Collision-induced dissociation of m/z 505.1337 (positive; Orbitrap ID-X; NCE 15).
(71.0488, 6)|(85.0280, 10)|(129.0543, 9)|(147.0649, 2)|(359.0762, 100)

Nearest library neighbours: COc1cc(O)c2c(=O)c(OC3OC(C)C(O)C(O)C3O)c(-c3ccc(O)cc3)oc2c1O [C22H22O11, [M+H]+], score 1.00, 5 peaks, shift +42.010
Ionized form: [M+H]+
Which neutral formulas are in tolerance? C24H24O12 (-0.7 ppm), C31H18F2N2O3 (-4.2 ppm), C22H23ClFN6O3P (+4.4 ppm); 265 CHNOPSFCl formulas within 5 ppm
Assigned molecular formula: C24H24O12
Which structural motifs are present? ester, phenol, alcohol, methoxy, glycoside, benzene ring
Predicted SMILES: CC(=O)Oc1c(OC)cc(O)c2c(=O)c(OC3OC(C)C(O)C(O)C3O)c(-c3ccc(O)cc3)oc12
